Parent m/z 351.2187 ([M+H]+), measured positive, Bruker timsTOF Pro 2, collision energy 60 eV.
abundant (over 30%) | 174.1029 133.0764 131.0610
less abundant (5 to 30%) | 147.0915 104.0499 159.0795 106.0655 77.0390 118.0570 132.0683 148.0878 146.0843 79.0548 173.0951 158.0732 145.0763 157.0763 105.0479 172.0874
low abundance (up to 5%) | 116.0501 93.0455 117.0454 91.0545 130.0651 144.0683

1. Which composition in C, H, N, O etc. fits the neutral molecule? C21H26N4O
2. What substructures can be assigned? tertiary amine; aniline nitrogen; nitrile; benzene ring; pyridine; morpholine
3. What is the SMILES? Cc1cc(C)c(C#N)c(N(C)CC2OCCN(C)C2c2ccccc2)n1
